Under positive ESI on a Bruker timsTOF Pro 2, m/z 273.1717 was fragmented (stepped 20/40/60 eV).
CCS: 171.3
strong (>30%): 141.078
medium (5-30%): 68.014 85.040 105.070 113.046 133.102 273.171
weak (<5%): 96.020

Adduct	[M+H]+
Candidate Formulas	C15H20N4O (+2.6 ppm), C13H25N2O2P (-3.5 ppm), C14H24O5 (+7.5 ppm), C12H24N4OS (-9.8 ppm); 11 CHNOPSFCl formulas within 10 ppm
Formula	C15H20N4O
Fragments	141.078 C5H9N4O+, 133.102 C10H13+, 113.046 C3H5N4O+
Smiles	CCn1nncc1C(=O)NC(C)(C)c1cccc(C)c1
